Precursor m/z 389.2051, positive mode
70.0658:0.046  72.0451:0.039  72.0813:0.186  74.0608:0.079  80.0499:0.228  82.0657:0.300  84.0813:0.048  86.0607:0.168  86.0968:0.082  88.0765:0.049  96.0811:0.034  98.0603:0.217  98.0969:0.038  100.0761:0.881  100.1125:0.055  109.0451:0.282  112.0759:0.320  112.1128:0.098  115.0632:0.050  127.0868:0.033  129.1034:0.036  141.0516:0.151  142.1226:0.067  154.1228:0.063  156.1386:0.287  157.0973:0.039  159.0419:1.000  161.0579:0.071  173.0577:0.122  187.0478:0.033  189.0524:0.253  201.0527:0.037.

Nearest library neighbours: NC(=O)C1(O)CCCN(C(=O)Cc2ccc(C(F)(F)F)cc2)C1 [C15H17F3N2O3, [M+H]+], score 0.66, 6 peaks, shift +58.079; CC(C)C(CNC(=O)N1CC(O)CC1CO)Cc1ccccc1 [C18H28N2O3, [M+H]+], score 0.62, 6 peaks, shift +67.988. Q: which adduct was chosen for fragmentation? [M+H]+. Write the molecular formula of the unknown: C19H27F3N2O3. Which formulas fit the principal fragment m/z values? 159.0419 C8H6F3+, 112.0759 C6H10NO+, 100.0761 C5H10NO+. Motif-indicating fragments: 100.0761 = methylene-morpholinium. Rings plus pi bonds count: 6. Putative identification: 2-[2-methyl-4-(trifluoromethyl)phenoxy]-N-{[4-(2-methylpropyl)morpholin-2-yl]methyl}acetamide. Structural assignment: Cc1cc(C(F)(F)F)ccc1OCC(=O)NCC1CN(CC(C)C)CCO1. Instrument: Bruker timsTOF Pro 2. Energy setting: 60 eV. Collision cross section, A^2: 182.7.
